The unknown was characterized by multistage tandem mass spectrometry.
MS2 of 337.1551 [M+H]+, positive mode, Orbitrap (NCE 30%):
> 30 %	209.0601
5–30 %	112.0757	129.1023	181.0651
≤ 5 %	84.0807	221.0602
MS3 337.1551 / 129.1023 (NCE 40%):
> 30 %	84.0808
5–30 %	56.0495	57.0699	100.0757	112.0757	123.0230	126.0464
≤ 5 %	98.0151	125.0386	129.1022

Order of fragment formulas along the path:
C20H21N2O3+, minus C14H8O2 gives C6H13N2O+
From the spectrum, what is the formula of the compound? C20H20N2O3. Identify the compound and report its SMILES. NC(=O)C1CCCN(C(=O)Cc2cc3c(ccc4ccccc43)o2)C1.
